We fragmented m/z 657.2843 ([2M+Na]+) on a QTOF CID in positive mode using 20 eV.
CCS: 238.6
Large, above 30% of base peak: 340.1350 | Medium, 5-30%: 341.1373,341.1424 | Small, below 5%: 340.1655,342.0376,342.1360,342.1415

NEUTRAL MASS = 317.1463
FORMULA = C13H18F3N5O
PRECURSOR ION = C26H36F6N10NaO2+
RDBE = 6
